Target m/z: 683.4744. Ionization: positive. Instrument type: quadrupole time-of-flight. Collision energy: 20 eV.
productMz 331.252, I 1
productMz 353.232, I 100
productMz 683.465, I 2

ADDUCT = [2M+Na]+
FORMULA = C19H30N4O
PRECURSOR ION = C38H60N8NaO2+
